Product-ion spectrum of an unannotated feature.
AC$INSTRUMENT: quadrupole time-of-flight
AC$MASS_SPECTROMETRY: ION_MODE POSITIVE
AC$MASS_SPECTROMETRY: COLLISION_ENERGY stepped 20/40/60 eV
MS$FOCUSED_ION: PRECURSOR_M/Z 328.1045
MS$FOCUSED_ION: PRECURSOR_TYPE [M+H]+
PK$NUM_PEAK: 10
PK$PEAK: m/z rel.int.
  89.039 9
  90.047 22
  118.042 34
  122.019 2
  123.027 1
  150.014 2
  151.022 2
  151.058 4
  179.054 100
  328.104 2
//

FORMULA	C15H21NO3S2
SMILES	CCSCc1ccc(C(=O)N2CCCS(=O)(=O)CC2)cc1
